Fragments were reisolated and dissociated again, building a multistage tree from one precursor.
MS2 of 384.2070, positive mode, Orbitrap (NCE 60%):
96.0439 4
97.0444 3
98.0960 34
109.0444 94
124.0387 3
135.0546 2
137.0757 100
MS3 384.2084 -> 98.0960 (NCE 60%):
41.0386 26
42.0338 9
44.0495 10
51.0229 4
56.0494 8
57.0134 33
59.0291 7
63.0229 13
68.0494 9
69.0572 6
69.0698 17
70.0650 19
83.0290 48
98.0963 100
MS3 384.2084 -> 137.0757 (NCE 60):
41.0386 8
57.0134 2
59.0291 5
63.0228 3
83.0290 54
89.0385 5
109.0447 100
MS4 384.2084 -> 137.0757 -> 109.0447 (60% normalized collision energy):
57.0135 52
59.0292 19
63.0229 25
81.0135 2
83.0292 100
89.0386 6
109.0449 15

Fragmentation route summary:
C22H27FN3O2+ -(C16H15FN2O2)-> C6H12N+
C22H27FN3O2+ -(C13H17N3O2)-> C9H10F+ -(C2H4)-> C7H6F+
ADDUCT: [M+H]+
FORMULA: C22H26FN3O2
SMILES: CC(C)(C(=O)N1CCC(CNC(=O)c2ccccn2)CC1)c1ccc(F)cc1
